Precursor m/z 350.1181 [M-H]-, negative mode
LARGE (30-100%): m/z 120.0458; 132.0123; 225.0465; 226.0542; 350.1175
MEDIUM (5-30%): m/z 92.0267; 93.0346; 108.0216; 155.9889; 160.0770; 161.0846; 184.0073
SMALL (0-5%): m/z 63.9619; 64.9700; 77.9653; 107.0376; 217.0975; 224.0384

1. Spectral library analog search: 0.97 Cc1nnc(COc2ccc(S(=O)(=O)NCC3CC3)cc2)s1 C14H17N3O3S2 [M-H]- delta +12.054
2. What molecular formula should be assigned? C16H21N3O4S
3. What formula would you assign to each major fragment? 226.0542 C10H12NO3S-, 132.0123 C4H6NO2S-, 93.0346 C6H5O-
4. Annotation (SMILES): c1(S(=O)(=O)NCC2CC2)ccc(OCc2nnc(C(C)C)o2)cc1
5. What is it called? N-(cyclopropylmethyl)-4-{[5-(propan-2-yl)-1,3,4-oxadiazol-2-yl]methoxy}benzene-1-sulfonamide
6. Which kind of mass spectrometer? Bruker timsTOF Pro 2
7. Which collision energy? stepped 20/40/60 eV
8. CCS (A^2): 186.5
